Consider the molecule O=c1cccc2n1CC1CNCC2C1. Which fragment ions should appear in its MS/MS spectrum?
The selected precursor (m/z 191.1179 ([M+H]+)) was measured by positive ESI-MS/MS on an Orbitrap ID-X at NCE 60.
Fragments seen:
mz_array: [44.049,80.049,82.065,120.080,133.052,134.060,146.060,148.075]
intensity_array: [100.0,5.9,6.5,8.7,13.9,8.7,7.1,60.4]
